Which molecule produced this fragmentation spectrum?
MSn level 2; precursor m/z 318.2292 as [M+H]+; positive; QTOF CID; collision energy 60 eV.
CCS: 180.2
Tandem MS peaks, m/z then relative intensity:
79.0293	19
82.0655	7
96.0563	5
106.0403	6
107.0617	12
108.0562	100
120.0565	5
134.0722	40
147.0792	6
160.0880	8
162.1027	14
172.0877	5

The [M+H]+ assignment implies a neutral mass of 318.2292 - 1.0073 = 317.2219 Da.
10 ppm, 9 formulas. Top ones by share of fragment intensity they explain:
C17H27N5O +1.1 ppm, 100%
C14H28FN5O2 -2.5 ppm, 81%
C15H32N3O2P -4.1 ppm, 34%
C16H32ClN3O -4.6 ppm, 29%
C17H32FNOS +9.6 ppm, 49%
Most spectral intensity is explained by C17H27N5O; it sits at +1.1 ppm with RDBE 7.
Interpretation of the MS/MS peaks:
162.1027 C9H12N3+, loss of C8H16N2O
160.0880 C9H10N3+, loss of C8H18N2O
134.0722 C7H8N3+, loss of C10H20N2O
108.0562 C5H6N3+, loss of C12H22N2O
107.0617 C6H7N2+, loss of C11H21N3O
82.0655 C5H8N+, loss of C12H20N4O
79.0293 C4H3N2+, loss of C13H25N3O
Annotation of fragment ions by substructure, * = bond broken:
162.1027 *C1CCN(c2cnccn2)CC1
160.0880 *C1CCN(c2cnccn2)CC1
79.0293 *c1cnccn1
Record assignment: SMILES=CC1CN(C(=O)C2CCN(c3cnccn3)CC2)CC1N(C)C; formula=C17H27N5O
